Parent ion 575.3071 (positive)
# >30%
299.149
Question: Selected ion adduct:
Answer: [2M+Na]+
Question: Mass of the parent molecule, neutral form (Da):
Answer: 276.1586
Question: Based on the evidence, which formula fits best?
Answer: C14H20N4O2
Question: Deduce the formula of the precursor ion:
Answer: C28H40N8NaO4+
Question: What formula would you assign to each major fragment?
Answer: 299.149 C14H20N4NaO2+
Question: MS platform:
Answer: Bruker timsTOF Pro 2
Question: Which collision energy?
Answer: 40 eV
Question: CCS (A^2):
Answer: 228.0
